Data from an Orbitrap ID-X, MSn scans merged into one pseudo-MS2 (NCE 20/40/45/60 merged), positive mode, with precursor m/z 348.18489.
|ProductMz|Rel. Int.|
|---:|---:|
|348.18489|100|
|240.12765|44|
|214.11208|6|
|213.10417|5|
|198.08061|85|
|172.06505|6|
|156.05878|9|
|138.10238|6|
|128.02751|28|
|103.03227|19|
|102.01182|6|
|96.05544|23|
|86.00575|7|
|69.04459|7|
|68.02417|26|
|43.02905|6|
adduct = [M+H]+
neutral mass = 347.1780
precursor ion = C17H26N5OS+
fragments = 240.12765 C10H18N5S+, 214.11208 C8H16N5S+, 198.08061 C7H12N5S+
formula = C17H25N5OS
rdbe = 8
groups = thioether; benzene ring
smiles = CCNc1nc(NC(C)C)nc(SCCOc2ccc(C)cc2)n1
